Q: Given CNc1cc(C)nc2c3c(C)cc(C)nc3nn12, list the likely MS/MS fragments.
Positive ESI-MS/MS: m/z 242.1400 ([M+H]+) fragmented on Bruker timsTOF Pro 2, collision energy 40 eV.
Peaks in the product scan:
abundant (>30%):
186.091	187.098	242.141
less abundant (5-30%):
80.050	119.061	133.077	146.072	147.080	159.092	160.088	161.096	163.099	198.102	200.107	201.114	211.097	212.095	226.110	227.117
Ion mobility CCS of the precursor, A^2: 152.5
